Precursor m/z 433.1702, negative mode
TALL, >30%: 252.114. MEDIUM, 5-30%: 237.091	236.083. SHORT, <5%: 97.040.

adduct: [M-H]-
neutral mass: 434.1776
formula: C24H26N4O2S
smiles: CC(C)c1ccc(-c2cc3c(=O)n(CCC(=O)NCCc4cccs4)ccn3n2)cc1
instrument: Orbitrap ID-X
collision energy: NCE 60%
